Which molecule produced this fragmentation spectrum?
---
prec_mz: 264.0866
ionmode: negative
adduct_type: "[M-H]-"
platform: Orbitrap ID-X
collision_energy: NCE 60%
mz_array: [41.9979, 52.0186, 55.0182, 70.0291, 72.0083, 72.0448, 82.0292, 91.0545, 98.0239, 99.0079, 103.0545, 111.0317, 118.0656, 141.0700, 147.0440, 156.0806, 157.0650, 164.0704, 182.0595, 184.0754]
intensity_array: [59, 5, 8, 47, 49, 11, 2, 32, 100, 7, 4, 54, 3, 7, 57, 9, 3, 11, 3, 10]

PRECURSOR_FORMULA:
C13H14NO5-
For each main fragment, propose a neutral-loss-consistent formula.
164.0704 C9H10NO2-; 147.0440 C9H7O2-; 111.0317 C5H5NO2-; 98.0239 C4H4NO2-; 91.0545 C7H7-; 72.0083 C2H2NO2-; 70.0291 C3H4NO-; 41.9979 CNO-
Which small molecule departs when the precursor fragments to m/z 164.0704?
C4H4O3
Marker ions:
41.9979 = cyanate
Formula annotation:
C13H15NO5
Which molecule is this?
Succinic acid L-phenylalanine
Structure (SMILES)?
O=C(O)CCC(=O)NC(Cc1ccccc1)C(=O)O
